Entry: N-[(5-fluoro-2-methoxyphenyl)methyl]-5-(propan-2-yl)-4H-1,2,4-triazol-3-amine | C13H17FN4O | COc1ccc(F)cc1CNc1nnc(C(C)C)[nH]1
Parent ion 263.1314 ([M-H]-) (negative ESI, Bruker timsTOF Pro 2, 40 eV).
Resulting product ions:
124.076 (100)
137.083 (23)
109.052 (11)
122.060 (6)
121.052 (5)
135.036 (4)
95.030 (3)
160.031 (2)
229.090 (2)
Ion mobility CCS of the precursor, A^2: 164.0
